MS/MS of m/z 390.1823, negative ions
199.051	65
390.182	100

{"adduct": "[M-H]-", "candidate_formulas": "C23H25N3O3 (0.0 ppm), C15H26F5N3O3 (+0.4 ppm), C13H31F2N5O2S2 (+2.2 ppm), C13H31FN3O7P (+3.1 ppm), C20H32ClF2NS (-4.2 ppm); 37 CHNOPSFCl formulas within 5 ppm", "formula": "C23H25N3O3", "groups": "amide; benzene ring; piperidine; pyrimidine", "smiles": "O=C(CCc1nc2ccccc2c(=O)[nH]1)N1CCC(COc2ccccc2)CC1", "instrument": "Orbitrap ID-X", "collision_energy": "20% (normalized)"}
